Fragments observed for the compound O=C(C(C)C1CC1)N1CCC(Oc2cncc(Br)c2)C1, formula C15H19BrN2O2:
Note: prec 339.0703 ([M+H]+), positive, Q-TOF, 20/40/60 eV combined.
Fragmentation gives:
268.9924 ... 100 C10H10BrN2O2+
339.0710 ... 80 C15H20BrN2O2+
173.9557 ... 68 C5H5BrNO+
197.9557 ... 57 C7H5BrNO+
155.9453 ... 26 C5H3BrN+
240.9615 ... 23 C8H6BrN2O2+
169.9609 ... 22 C6H5BrN+
166.1236 ... 20 C10H16NO+
119.0378 ... 13 C7H5NO+
210.9637 ... 12 C8H6BrNO+
225.9871 ... 12 C9H9BrNO+
96.0452 ... 7 C5H6NO+
95.0376 ... 6 C5H5NO+
146.0609 ... 6 C9H8NO+
185.9557 ... 5 C6H5BrNO+
94.0301 ... 5 C5H4NO+
70.0672 ... 5 C4H8N+
118.0299 ... 4 C7H4NO+
162.0437 ... 3
76.0195 ... 3 C5H2N+
